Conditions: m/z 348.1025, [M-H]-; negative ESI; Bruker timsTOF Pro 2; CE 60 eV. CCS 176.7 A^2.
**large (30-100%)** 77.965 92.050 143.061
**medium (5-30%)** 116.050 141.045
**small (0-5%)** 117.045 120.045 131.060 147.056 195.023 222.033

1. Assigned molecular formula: C16H19N3O4S
2. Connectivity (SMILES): c1c(S(=O)(=O)NC2CCCC2(C)C(=O)O)cnn1-c1ccccc1
